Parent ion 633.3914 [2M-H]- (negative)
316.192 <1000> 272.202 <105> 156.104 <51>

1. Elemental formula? C19H27NO3
2. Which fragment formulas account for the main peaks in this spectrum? 316.192 C19H26NO3-, 272.202 C18H26NO-, 156.104 C8H14NO2-
3. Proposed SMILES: Cc1ccc(CCC(=O)N2CCCC(CC(=O)O)CC2)c(C)c1
4. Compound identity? 2-{1-[3-(2,4-dimethylphenyl)propanoyl]azepan-4-yl}acetic acid
5. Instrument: Bruker timsTOF Pro 2
6. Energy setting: 40 eV
7. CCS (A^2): 251.8
